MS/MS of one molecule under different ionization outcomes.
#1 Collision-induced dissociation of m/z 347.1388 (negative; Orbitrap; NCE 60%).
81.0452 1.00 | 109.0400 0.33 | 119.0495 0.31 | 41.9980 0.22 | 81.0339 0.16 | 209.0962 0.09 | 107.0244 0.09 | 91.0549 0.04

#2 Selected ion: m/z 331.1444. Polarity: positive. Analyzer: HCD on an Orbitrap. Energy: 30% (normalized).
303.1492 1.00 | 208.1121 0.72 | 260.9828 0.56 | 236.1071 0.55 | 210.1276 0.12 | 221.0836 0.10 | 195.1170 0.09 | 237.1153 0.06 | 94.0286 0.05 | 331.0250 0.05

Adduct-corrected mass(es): 348.1461 from 347.1388 as [M-H]-, 348.1477 from 331.1444 as [M+H-H2O]+.
{"formula": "C21H20N2O3", "fragments": "from the [M+H-H2O]+ precursor, 303.1492 C20H19N2O+; 236.1071 C16H14NO+; 221.0836 C15H11NO+; 210.1276 C15H16N+; 208.1121 C15H14N+", "smiles": "Cc1ccc(C(O)(C(=O)NN=Cc2ccco2)c2ccc(C)cc2)cc1"}
